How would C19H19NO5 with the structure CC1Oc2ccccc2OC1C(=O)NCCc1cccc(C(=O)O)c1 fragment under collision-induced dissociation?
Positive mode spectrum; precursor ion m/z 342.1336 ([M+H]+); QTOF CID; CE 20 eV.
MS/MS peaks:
149.060/32 C9H9O2+ | 158.062/4 | 176.071/8 C10H10NO2+ | 203.035/6 C11H7O4+ | 279.105/6 C18H15O3+ | 306.111/5 C19H16NO3+ | 324.124/100 C19H18NO4+
Ion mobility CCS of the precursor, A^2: 249.8
